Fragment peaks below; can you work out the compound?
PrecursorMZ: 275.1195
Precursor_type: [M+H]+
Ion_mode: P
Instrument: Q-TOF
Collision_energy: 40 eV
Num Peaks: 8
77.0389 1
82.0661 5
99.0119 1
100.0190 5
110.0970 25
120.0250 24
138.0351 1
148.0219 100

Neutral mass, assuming [M+H]+: 275.1195 - 1.0073 = 274.1122 Da.
Tolerance 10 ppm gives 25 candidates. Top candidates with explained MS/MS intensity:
C8H15FN8S -0.8 ppm, 97%
C15H15FN2O2 +1.7 ppm, 100%
C12H16F2N2O3 -2.5 ppm, 81%
C15H18N2OS -6.4 ppm, 85%
Going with C15H15FN2O2 here - most fragments fit it, +1.7 ppm off, RDBE 9.
Key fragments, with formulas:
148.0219 C8H3FNO+, loss of C7H13NO
120.0250 C7H3FN+, loss of C8H13NO2
110.0970 C7H12N+, loss of C8H4FNO2
82.0661 C5H8N+, loss of C10H8FNO2
Candidate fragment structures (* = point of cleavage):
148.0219 *C(=O)c1ccc(F)c(C#N)c1
120.0250 *c1ccc(F)c(C#N)c1
Structure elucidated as N#Cc1cc(C(=O)N2CCCC3OCCC32)ccc1F; its formula is C15H15FN2O2.
